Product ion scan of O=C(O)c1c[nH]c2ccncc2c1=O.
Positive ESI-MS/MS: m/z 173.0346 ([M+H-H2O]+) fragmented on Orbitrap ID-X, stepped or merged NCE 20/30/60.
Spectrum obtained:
[63.0225, 32]
[90.0333, 52]
[97.0070, 26]
[117.0443, 96] C7H5N2+
[145.0391, 100] C8H5N2O+
[173.0343, 81] C9H5N2O2+
